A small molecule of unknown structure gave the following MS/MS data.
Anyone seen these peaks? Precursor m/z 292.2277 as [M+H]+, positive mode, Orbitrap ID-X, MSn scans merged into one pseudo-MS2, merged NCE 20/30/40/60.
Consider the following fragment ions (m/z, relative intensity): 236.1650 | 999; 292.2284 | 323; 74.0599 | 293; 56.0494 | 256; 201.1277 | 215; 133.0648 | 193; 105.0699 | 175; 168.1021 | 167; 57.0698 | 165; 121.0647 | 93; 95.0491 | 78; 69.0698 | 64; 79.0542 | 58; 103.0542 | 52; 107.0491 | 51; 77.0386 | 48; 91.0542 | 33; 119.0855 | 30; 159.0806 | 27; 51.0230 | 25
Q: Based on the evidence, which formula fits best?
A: C18H29NO2
Q: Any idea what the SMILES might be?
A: CC(C)(C)NCC(O)COc1ccccc1C1CCCC1
Q: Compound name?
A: penbutolol
